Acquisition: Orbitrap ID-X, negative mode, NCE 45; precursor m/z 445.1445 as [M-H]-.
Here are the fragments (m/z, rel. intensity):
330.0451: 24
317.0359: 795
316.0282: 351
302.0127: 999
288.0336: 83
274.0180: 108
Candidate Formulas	C22H24ClFN4O3 (-0.7 ppm), C13H26F4N2O10 (-1.3 ppm), C11H25F2N10O3PS (-4.4 ppm); 127 CHNOPSFCl formulas within 5 ppm
Formula	C22H24ClFN4O3
Class	Organoheterocyclic compounds > Diazanaphthalenes > Benzodiazines
Groups	methoxy, tertiary amine, aniline nitrogen, benzene ring, morpholine, pyrimidine, aryl fluoride
Name	Gefitinib
Smiles	COc1cc2ncnc(Nc3ccc(F)c(Cl)c3)c2cc1OCCCN1CCOCC1
